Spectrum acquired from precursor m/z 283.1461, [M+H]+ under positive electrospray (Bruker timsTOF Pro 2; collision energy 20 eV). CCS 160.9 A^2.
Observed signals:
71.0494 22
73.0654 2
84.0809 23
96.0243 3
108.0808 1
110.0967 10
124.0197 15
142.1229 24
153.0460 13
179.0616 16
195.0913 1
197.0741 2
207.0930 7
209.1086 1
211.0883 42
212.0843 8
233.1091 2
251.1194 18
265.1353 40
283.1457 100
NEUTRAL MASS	282.1380
PRECURSOR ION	C14H20FN2O3+
FRAGMENTS	265.1353 C14H18FN2O2+, 211.0883 C10H12FN2O2+, 142.1229 C8H16NO+
NEUTRAL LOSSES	H2O (water) to 265.1353
FORMULA	C14H19FN2O3
RDBE	6
GROUPS	amide; methoxy; pyridine; morpholine; aryl fluoride
SMILES	c1cc(F)cnc1C(=O)N1CC(COC)OC(C)(C)C1
NAME	4-(5-fluoropyridine-2-carbonyl)-6-(methoxymethyl)-2,2-dimethylmorpholine
